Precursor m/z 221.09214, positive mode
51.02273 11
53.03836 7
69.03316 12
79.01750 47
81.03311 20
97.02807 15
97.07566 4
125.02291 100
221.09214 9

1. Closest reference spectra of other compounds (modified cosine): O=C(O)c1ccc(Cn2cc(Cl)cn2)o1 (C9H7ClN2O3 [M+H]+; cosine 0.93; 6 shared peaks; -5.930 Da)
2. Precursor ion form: [M+H]+
3. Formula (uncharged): C11H12N2O3
4. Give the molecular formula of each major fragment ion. 125.02291 C6H5O3+; 97.02807 C5H5O2+; 81.03311 C5H5O+; 79.01750 C5H3O+; 69.03316 C4H5O+
5. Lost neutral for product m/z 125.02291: C5H8N2
6. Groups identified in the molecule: carboxylic acid; furan; pyrazole
7. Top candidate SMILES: Cc1cc(C)n(Cc2ccc(C(=O)O)o2)n1
8. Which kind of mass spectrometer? Orbitrap ID-X
9. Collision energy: merged NCE 20/30/60
